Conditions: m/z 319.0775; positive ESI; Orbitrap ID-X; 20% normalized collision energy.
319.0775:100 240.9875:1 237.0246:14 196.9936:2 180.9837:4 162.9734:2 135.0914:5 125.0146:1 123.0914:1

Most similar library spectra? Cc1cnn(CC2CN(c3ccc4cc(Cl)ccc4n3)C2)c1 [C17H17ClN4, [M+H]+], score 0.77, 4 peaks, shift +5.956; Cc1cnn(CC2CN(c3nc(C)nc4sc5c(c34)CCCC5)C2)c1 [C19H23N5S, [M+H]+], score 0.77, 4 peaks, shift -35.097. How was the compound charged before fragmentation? [M+H]+. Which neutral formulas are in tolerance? C15H15ClN4S (-1.2 ppm), C12H15F5O2S (-3.4 ppm), C11H18Cl2F2N2O2 (-3.5 ppm), C13H19O5PS (+3.6 ppm), C10H9F3N6O3 (+4.4 ppm); 41 CHNOPSFCl formulas within 5 ppm. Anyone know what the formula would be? C15H15ClN4S. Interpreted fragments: 237.0246 C11H10ClN2S+; 135.0914 C8H11N2+. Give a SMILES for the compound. Cc1cnn(CC2CN(c3nc4c(Cl)cccc4s3)C2)c1.
